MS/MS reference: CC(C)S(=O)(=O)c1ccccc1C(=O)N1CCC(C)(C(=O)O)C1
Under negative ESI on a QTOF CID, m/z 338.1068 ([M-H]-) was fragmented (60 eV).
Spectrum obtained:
STRONG [over 30%]	77.039; 107.017; 141.002
MEDIUM [5 to 30%]	63.962; 93.033; 120.047
Collision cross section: 192.2
